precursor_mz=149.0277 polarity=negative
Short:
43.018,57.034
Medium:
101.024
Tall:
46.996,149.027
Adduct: [M-H]-
Candidate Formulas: C5H10O3S (-0.6 ppm), C3H4F2N4O (-2.3 ppm)
Formula: C5H10O3S
Rdbe: 1
Class: Lipids and lipid-like molecules > Fatty Acyls
Np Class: Fatty acids / Fatty Acids and Conjugates / Hydroxy fatty acids
Groups: carboxylic acid, alcohol, thioether
Name: 2-Hydroxy-4-(methylthio)butyric acid
Smiles: CSCCC(O)C(=O)O
Reported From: Arabidopsis thaliana
Instrument: Orbitrap ID-X
Collision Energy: NCE 20%
